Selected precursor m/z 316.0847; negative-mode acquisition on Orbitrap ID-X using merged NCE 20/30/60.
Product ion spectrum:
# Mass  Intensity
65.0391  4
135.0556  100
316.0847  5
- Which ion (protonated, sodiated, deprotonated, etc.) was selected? [M-H]-
- What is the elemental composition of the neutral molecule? C16H16ClN3O2
- What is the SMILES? O=C(NCCn1cnc(C2CC2)cc1=O)c1ccc(Cl)cc1
